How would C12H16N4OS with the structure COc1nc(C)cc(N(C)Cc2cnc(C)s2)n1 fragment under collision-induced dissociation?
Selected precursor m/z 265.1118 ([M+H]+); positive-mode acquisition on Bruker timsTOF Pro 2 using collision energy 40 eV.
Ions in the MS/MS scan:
│ M/Z │ int │
│ 70.996 │ 9 │
│ 97.077 │ 7 │
│ 112.022 │ 100 │
│ 122.072 │ 13 │
│ 123.056 │ 15 │
│ 138.067 │ 2 │
│ 152.083 │ 4 │
│ 154.099 │ 62 │
Collision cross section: 159.4
